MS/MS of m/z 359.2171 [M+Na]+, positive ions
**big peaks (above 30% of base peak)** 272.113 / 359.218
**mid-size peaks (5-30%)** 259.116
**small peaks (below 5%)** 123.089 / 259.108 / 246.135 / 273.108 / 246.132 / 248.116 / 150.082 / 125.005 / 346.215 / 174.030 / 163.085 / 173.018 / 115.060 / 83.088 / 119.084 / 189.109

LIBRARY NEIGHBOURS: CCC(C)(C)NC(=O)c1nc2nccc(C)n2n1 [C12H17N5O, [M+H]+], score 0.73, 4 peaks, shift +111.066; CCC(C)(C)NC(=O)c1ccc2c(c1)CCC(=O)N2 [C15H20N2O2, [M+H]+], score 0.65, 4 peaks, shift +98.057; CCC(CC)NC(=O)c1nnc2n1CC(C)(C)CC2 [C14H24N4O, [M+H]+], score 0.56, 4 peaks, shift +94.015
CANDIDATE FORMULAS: C16H28N6O2 (+1.5 ppm), C21H30F2O (+4.2 ppm), C17H33FO5 (-9.9 ppm); 20 CHNOPSFCl formulas within 10 ppm
FORMULA: C16H28N6O2
FRAGMENTS: 272.113 C11H15N5NaO2+; 259.116 C11H16N4NaO2+
RDBE: 6
NAME: 1-{1-[2-(4-methylpiperazin-1-yl)-2-oxoethyl]-1H-pyrazol-3-yl}-3-(pentan-3-yl)urea
SMILES: CCC(CC)NC(=O)Nc1ccn(CC(=O)N2CCN(C)CC2)n1
INSTRUMENT: Bruker timsTOF Pro 2
COLLISION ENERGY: 40 eV
CCS: 193.4
